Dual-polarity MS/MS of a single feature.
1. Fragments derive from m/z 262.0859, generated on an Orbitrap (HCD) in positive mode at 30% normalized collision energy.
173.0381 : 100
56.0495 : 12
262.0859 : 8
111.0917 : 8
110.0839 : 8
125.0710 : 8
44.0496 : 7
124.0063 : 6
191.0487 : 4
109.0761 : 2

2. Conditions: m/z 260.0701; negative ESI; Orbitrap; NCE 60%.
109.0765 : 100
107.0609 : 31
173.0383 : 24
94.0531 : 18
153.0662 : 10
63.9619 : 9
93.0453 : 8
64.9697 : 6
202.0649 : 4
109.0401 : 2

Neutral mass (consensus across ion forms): 261.0786 from 262.0859 as [M+H]+, 261.0774 from 260.0701 as [M-H]-
formula	C9H15N3O4S
fragments	from the [M-H]- precursor, 173.0383 C6H9N2O2S-; 109.0765 C6H9N2-; 107.0609 C6H7N2-; 94.0531 C5H6N2-; 63.9619 O2S-
smiles	Cc1nn(C)c(C)c1S(=O)(=O)N(C)CC(=O)O
